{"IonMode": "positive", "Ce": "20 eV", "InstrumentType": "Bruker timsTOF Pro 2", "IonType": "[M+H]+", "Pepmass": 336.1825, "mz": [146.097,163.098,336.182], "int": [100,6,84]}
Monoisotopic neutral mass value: 335.1746. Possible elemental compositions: C19H21N5O (+1.8 ppm), C10H24F3N5O4 (-8.4 ppm), C13H25F4NO4 (+9.7 ppm); 28 CHNOPSFCl formulas within 10 ppm. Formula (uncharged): C19H21N5O. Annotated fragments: 163.098 C8H11N4+, 146.097 C10H12N+. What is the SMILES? Cc1nn(C)c2ncc(NC(=O)C3CCCN3c3ccccc3)cc12. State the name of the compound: N-{1,3-dimethyl-1H-pyrazolo[3,4-b]pyridin-5-yl}-1-phenylpyrrolidine-2-carboxamide.
